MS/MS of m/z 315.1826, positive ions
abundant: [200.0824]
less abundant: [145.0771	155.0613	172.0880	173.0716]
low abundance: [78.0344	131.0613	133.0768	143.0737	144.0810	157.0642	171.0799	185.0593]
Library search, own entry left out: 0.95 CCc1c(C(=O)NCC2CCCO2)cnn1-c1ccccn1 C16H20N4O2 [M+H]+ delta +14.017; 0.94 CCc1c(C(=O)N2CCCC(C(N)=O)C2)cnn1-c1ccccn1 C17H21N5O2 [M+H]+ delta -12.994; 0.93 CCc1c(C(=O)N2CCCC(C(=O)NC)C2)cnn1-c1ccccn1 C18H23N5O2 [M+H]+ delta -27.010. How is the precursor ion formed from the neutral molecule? [M+H]+. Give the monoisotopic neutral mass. 314.1743. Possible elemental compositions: C17H22N4O2 (+3.3 ppm), C12H22F4N4O (+7.5 ppm), C12H20F2N8 (-8.2 ppm); 27 CHNOPSFCl formulas within 10 ppm. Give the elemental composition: C17H22N4O2. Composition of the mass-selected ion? C17H23N4O2+. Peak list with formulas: 200.0824 C11H10N3O+, 172.0880 C10H10N3+, 155.0613 C10H7N2+. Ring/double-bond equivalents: 9. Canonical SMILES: CCc1c(C(=O)N2CC(C)OC(C)C2)cnn1-c1ccccn1. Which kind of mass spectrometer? Bruker timsTOF Pro 2. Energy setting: 40 eV. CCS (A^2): 175.3.
